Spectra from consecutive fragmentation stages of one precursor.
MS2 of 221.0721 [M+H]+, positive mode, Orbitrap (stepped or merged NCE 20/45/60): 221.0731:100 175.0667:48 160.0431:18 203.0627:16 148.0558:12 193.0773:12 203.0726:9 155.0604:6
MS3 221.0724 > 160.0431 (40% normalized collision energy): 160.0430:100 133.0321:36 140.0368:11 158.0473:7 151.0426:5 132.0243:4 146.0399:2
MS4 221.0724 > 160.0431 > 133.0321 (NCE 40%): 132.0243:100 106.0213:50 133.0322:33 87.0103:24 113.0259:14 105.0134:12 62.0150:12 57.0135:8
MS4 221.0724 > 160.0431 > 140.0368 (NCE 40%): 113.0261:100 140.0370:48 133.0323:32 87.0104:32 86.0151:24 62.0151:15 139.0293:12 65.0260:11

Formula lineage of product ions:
C11H10FN2O2+ -(C2H5O2)-> C9H5FN2+ -(CHN)-> C8H4FN+
C11H10FN2O2+ -(C2H5O2)-> C9H5FN2+ -(FH)-> C9H4N2+
{"formula": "C11H9FN2O2", "smiles": "Cc1nc2cc(F)cc(C(=O)O)c2nc1C"}
